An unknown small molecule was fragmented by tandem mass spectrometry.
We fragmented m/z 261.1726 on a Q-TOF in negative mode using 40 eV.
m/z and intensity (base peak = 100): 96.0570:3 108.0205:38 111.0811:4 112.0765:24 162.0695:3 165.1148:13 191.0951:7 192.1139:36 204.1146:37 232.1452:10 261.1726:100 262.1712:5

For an [M-H]- ion, the uncharged species has mass 261.1726 + 1.0073 = 262.1799 Da.
Q: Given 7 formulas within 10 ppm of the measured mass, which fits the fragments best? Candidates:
C14H22N4O +2.0 ppm, 96%
C11H23FN4O2 -2.4 ppm, 28%
C12H27N2O2P -4.3 ppm, 76%
C13H27ClN2O -5.0 ppm, 56%
C7H19FN10 +7.8 ppm, 71%
Looks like C14H22N4O is the answer: fragments fit, +2.0 ppm, RDBE 6.
Fragment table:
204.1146 C11H14N3O-, loss of C3H7N
192.1139 C10H14N3O-, loss of C4H7N
165.1148 C8H13N4-, loss of C6H8O
112.0765 C6H10NO-, loss of C8H11N3
108.0205 C4H2N3O-, loss of C10H19N
Annotation: O=C(Nc1c[nH]nc1C1CCCNC1)C1CCCC1, C14H22N4O
